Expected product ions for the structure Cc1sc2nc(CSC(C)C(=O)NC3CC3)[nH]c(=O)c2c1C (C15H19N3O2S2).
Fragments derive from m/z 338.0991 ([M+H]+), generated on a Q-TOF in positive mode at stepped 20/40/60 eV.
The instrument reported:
193.044;100|166.033;83|225.016;76|253.047;74|338.100;60|
281.043;52|195.059;51|154.033;11
